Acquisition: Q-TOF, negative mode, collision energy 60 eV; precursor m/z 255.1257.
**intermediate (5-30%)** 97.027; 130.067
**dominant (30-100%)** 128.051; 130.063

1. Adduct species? [M-H]-
2. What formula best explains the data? C14H16N4O
3. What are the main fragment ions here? 130.067 C9H8N-; 128.051 C9H6N-; 97.027 C3H3N3O-
4. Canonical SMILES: O=c1nc(CN2CC3(CCC3)c3ccccc32)[nH][nH]1
